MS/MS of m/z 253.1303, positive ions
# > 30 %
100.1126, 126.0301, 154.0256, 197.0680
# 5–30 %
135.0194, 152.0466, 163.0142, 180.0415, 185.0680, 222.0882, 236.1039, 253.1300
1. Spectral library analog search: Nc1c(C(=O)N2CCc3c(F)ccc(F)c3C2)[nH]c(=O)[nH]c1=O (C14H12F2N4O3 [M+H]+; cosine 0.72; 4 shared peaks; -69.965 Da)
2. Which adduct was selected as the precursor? [M+H]+
3. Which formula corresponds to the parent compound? C11H16N4O3
4. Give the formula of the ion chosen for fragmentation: C11H17N4O3+
5. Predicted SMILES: [nH]1c(=O)[nH]c(C(=O)N(C)C2CC2(C)C)c(N)c1=O
6. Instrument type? Bruker timsTOF Pro 2
7. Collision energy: stepped 20/40/60 eV
